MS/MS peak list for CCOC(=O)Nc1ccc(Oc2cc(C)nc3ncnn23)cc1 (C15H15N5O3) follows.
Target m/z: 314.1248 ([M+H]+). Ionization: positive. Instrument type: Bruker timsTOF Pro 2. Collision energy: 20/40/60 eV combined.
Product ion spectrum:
strong (>30%): 268.0837 [C13H10N5O2+] 314.1256 [C15H16N5O3+]
medium (5-30%): 90.0342 [C6H4N+] 109.0512 [C4H5N4+] 151.0617 [C6H7N4O+] 226.0726 [C11H8N5O+] 242.1042 [C12H12N5O+] 286.0942 [C13H12N5O3+]
Ion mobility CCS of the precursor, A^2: 181.1
